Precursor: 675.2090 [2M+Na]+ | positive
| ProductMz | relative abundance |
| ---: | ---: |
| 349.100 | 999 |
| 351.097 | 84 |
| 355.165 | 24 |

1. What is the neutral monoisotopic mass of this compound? 326.1100
2. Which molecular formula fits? C15H19FN2O3S
3. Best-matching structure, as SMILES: COCCC(CO)NC(=O)NCc1cc2cc(F)ccc2s1
4. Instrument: Bruker timsTOF Pro 2
5. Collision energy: 40 eV
6. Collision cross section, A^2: 243.4
